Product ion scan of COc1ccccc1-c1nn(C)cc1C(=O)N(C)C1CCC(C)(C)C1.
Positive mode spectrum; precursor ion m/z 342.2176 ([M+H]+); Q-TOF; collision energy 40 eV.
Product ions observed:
97.101|5.0 C7H13+
146.061|4.0
159.092|3.3 C10H11N2+
174.079|6.9 C10H10N2O+
187.087|24.3 C11H11N2O+
189.103|11.8 C11H13N2O+
200.059|40.7 C11H8N2O2+
215.082|100.0 C12H11N2O2+
